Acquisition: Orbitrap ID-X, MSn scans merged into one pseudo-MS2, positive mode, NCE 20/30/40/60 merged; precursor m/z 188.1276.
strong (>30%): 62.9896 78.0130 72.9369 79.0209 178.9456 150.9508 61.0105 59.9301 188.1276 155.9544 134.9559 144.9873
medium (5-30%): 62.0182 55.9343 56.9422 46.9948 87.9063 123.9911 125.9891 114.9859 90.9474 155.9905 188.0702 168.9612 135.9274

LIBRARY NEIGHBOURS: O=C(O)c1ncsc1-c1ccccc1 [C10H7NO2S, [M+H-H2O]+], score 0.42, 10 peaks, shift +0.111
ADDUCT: [M+H-H2O]+
NEUTRAL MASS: 205.1314
FORMULA: C9H19NO4
SMILES: CC(C)(CO)C(O)C(=O)NCCCO
